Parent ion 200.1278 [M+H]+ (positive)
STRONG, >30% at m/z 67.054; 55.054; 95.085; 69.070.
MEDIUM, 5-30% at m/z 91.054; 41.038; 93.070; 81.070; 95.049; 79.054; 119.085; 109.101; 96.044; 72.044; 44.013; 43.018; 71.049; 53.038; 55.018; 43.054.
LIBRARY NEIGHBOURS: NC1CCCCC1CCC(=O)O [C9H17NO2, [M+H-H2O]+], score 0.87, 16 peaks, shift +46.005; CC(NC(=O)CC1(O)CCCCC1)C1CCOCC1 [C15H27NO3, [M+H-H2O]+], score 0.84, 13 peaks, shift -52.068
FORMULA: C10H17NO3
PRECURSOR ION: C10H18NO3+
FRAGMENTS: 95.085 C7H11+, 69.070 C5H9+, 67.054 C5H7+, 55.054 C4H7+, 41.038 C3H5+
SMILES: CC(C)CC1CC(C(=O)O)CC(=O)N1
INSTRUMENT: Orbitrap ID-X
COLLISION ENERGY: NCE 60%
